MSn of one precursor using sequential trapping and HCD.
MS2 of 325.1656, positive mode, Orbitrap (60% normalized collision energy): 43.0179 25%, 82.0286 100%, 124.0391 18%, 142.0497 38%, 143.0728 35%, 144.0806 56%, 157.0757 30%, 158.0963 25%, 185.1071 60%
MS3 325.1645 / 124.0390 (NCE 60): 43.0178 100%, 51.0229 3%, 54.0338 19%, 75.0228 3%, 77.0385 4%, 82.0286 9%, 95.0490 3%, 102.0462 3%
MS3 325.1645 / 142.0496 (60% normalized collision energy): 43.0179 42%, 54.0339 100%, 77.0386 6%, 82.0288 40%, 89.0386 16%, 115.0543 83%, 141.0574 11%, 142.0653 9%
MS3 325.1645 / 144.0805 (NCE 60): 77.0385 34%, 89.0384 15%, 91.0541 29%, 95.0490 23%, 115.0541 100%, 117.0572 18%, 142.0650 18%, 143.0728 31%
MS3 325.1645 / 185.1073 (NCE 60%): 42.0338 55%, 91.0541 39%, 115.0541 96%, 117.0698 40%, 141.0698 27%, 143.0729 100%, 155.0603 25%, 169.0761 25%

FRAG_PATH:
C18H21N4O2+, minus C12H15N3 gives C6H6NO2+
C18H21N4O2+, minus C6H8N2O2 gives C12H13N2+
1. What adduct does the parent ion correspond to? [M+H]+
2. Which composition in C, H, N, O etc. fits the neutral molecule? C18H20N4O2
3. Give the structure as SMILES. N(CCc1ccc(-c2cnn(C)c2)cc1)C(=O)c1c(C)noc1C
